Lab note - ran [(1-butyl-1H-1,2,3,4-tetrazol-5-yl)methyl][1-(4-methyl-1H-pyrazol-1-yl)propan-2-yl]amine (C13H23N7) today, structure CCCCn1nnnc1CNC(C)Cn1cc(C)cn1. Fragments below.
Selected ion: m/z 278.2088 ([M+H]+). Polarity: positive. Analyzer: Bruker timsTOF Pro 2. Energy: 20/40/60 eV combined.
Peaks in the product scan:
278.210|4 C13H24N7+, 152.119|100 C8H14N3+, 123.092|14 C7H11N2+, 95.061|8 C5H7N2+, 83.061|8 C4H7N2+, 70.066|13 C4H8N+
